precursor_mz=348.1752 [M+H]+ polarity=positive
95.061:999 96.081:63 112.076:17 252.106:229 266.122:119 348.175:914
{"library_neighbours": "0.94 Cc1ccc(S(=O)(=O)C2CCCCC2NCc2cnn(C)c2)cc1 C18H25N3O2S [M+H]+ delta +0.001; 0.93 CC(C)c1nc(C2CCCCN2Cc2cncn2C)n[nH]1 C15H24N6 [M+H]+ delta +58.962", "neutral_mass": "347.1667", "candidate_formulas": "C15H26FN3O3S (+0.1 ppm), C18H25N3O2S (+3.4 ppm), C14H25N3O7 (-3.8 ppm), C12H28Cl2FN5O (+7.0 ppm), C11H26FN3O8 (-7.1 ppm); 48 CHNOPSFCl formulas within 10 ppm", "formula": "C18H25N3O2S", "fragments": "266.122 C14H20NO2S+; 252.106 C13H18NO2S+; 96.081 C6H10N+; 95.061 C5H7N2+", "smiles": "Cc1ccc(S(=O)(=O)C2CCCCC2NCc2ccnn2C)cc1", "instrument": "Bruker timsTOF Pro 2", "collision_energy": "20 eV"}
